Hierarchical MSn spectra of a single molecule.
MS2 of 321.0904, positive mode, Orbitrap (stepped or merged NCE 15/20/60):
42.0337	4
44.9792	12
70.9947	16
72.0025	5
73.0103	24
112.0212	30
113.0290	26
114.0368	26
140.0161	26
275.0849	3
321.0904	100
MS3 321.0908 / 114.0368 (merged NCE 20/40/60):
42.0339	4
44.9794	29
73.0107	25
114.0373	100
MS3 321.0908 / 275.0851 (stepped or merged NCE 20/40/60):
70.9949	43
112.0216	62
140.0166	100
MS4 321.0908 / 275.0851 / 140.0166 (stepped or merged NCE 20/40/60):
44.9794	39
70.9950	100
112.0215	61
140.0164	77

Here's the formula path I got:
C15H17N2O4S+, minus C10H9NO4 gives C5H8NS+
C15H17N2O4S+, minus CH2O2 gives C14H15N2O2S+, minus C8H9NO gives C6H6NOS+
By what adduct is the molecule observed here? [M+H]+. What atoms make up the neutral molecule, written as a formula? C15H16N2O4S. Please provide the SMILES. O(CC(=O)O)c1ccc(NC(=O)c2sc(C)nc2C)c(C)c1.
